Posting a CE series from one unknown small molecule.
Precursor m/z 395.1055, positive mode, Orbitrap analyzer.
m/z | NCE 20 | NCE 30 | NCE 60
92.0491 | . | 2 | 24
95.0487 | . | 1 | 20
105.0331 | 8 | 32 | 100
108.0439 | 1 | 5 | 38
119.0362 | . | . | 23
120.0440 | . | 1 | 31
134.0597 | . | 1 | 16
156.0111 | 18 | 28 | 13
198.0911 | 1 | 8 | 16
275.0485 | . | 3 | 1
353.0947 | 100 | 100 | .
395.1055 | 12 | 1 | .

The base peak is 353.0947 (C19H17N2O3S+) when the collision energy is low and 105.0331 (C7H5O+) when it is high.
{"adduct": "[M+H]+", "fragments": "353.0947 C19H17N2O3S+; 198.0911 C13H12NO+; 156.0111 C6H6NO2S+; 134.0597 C8H8NO+; 120.0440 C7H6NO+; 119.0362 C7H5NO+; 105.0331 C7H5O+; 92.0491 C6H6N+", "formula": "C21H18N2O4S", "smiles": "CC(=O)Nc1ccc(S(=O)(=O)Nc2ccc(C(=O)c3ccccc3)cc2)cc1", "name": "N-[4-[(4-benzoylphenyl)sulfamoyl]phenyl]acetamide"}
